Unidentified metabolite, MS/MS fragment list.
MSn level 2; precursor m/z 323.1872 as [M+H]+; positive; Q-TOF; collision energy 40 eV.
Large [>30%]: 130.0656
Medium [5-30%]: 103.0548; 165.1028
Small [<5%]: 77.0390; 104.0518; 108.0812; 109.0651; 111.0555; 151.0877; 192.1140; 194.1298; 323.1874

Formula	C19H22N4O
Smiles	Cc1nnc(C23CCCC2CN(Cc2ccc(C#N)cc2C)C3)o1
